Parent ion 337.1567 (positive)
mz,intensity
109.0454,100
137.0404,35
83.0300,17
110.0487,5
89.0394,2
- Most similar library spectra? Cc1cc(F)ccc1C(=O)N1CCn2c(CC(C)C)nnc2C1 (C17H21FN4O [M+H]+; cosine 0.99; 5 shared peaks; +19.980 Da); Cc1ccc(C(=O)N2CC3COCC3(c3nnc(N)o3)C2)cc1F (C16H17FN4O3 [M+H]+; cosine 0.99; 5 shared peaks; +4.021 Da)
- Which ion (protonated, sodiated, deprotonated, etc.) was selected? [M+H]+
- What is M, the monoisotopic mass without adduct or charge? 336.1485
- Candidate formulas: C18H25O4P (+1.1 ppm), C17H21FN2O4 (+2.6 ppm), C11H23F3N2O6 (-4.2 ppm), C12H21F5N2O3 (+6.5 ppm); 53 CHNOPSFCl formulas within 10 ppm
- Chemical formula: C17H21FN2O4
- What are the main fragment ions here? 137.0404 C8H6FO+; 109.0454 C7H6F+
- Key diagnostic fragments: 109.0454 = fluorobenzyl
- Annotation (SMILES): Cc1cc(F)ccc1C(=O)N1CCN(C2(C(=O)O)CCOC2)CC1
- Instrument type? Bruker timsTOF Pro 2
- Energy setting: 60 eV
- CCS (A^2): 180.4
